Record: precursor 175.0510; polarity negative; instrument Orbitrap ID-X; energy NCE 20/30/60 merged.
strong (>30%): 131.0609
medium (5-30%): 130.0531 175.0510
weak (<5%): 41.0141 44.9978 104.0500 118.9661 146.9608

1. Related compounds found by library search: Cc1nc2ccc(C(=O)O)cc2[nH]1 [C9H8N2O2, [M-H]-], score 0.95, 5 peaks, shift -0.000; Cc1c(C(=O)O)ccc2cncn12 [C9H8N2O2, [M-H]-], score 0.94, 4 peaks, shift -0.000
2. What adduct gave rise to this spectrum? [M-H]-
3. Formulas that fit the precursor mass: C9H8N2O2 (-1.7 ppm), C4H9ClN6 (+3.1 ppm)
4. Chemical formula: C9H8N2O2
5. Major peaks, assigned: 131.0609 C8H7N2-; 130.0531 C8H6N2-
6. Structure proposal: Cc1cc(C(=O)O)c2[nH]ncc2c1
